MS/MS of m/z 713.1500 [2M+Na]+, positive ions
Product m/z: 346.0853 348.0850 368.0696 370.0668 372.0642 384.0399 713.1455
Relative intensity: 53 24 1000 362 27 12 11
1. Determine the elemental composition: C15H20ClNO4S
2. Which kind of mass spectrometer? Bruker timsTOF Pro 2
3. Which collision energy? 20 eV
4. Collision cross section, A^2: 262.5
